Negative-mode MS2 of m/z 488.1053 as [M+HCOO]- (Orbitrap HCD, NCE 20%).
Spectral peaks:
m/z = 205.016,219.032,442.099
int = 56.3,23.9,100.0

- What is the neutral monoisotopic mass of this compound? 443.1070
- Give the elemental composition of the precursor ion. C23H23ClN3O5S-
- Give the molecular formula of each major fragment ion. 442.099 C22H21ClN3O3S-; 219.032 C11H8ClN2O-
- Composition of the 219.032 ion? C11H8ClN2O-
- Which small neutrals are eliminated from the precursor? CH2O2 (formic acid from the adduct) to 442.099
- Anyone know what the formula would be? C22H22ClN3O3S
- In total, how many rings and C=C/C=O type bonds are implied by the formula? 13
- Which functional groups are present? sulfonamide, benzene ring, aryl chloride
- Structural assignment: O=c1ccc(-c2ccc(Cl)cc2)nn1CCNS(=O)(=O)c1ccc2c(c1)CCCC2
